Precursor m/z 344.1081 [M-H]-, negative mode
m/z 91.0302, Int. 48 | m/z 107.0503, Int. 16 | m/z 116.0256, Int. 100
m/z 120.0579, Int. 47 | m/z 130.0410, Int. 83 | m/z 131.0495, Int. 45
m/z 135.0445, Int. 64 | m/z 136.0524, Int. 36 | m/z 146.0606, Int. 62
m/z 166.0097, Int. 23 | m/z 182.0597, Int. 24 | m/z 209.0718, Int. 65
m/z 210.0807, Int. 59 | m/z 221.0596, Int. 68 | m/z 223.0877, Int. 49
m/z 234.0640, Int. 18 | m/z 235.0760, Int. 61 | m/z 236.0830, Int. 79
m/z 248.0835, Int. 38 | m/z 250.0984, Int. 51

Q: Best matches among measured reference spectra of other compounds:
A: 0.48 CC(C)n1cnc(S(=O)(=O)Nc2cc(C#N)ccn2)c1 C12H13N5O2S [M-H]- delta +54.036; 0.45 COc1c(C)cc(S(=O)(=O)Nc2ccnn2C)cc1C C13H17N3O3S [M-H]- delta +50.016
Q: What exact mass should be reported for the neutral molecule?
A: 345.1147
Q: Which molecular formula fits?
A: C17H19N3O3S
Q: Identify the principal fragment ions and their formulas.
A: 131.0495 C9H7O-; 130.0410 C7H4N3-
Q: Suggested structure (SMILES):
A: CCOc1cc(C)c(S(=O)(=O)Nc2ccc3cn[nH]c3c2)cc1C
Q: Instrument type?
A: Bruker timsTOF Pro 2
Q: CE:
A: 60 eV
Q: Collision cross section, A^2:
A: 184.3
